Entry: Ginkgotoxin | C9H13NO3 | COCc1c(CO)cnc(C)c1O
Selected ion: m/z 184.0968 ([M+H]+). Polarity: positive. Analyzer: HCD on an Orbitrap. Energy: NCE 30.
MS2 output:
152.0704 (100) C8H10NO2+
134.0598 (68) C8H8NO+
124.0754 (6) C7H10NO+
